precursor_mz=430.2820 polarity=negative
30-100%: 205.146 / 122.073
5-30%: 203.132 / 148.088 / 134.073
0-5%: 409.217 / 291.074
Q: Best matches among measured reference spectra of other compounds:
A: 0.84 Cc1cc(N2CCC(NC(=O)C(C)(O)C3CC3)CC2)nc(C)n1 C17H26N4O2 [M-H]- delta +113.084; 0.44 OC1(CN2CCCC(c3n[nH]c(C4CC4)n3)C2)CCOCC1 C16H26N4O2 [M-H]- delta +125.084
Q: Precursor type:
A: [M+HCOO]-
Q: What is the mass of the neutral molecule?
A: 385.2842
Q: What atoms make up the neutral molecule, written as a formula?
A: C22H35N5O
Q: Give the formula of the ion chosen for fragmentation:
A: C23H36N5O3-
Q: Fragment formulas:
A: 205.146 C11H17N4-, 203.132 C11H15N4-, 148.088 C8H10N3-, 134.073 C7H8N3-, 122.073 C6H8N3-
Q: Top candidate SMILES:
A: CCc1cc(N2CCC(NC(=O)NC3CCCCC34CCCC4)CC2)ncn1
Q: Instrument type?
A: Bruker timsTOF Pro 2
Q: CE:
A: 60 eV
Q: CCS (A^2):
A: 218.1
